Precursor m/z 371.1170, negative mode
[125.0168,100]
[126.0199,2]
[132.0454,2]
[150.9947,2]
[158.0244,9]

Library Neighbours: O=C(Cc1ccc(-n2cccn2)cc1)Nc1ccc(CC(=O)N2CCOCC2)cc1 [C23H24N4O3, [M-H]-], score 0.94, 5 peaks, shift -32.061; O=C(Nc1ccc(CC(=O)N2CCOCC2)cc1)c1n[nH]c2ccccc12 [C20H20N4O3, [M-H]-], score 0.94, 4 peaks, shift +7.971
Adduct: [M-H]-
Formula: C20H21ClN2O3
Precursor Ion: C20H20ClN2O3-
Smiles: c1(NC(=O)Cc2ccccc2Cl)ccc(CC(=O)N2CCOCC2)cc1
Name: 2-(2-chlorophenyl)-N-{4-[2-(morpholin-4-yl)-2-oxoethyl]phenyl}acetamide
Instrument: Bruker timsTOF Pro 2
Collision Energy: 40 eV
Ccs: 196.5
